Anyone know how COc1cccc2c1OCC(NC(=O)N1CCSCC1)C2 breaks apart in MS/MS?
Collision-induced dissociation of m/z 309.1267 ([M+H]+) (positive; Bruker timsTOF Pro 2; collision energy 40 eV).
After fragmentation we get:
strong (>30%): 76.0218 104.0536 130.0331
medium (5-30%): 70.0291 87.0265 103.0550 106.0499 131.0499 135.0815 163.0757 171.0592
weak (<5%): 105.0703
CCS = 172.6
